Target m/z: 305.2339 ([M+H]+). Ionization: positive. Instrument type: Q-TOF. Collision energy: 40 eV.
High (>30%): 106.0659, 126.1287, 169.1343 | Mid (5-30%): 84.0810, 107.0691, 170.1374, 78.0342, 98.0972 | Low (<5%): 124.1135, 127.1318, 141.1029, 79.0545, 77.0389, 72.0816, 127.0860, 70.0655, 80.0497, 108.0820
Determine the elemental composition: C17H28N4O. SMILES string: CCCN1CCC(NC(=O)N(C)C(C)c2cccnc2)CC1.
